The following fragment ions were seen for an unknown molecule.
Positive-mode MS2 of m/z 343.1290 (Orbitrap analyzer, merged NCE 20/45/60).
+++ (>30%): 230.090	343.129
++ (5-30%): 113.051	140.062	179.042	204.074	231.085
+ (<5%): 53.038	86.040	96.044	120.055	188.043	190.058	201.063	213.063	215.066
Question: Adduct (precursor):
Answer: [M+H]+
Question: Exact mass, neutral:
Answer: 342.1216
Question: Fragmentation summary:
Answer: 231.085 C9H10F3N4+; 230.090 C10H11F3N3+; 140.062 C6H7FN3+
Question: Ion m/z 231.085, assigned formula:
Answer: C9H10F3N4+
Question: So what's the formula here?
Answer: C14H14F4N6
Question: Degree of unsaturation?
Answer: 9
Question: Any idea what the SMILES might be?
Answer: Cc1cc(C(F)(F)F)nc(N2CCN(c3ncncc3F)CC2)n1
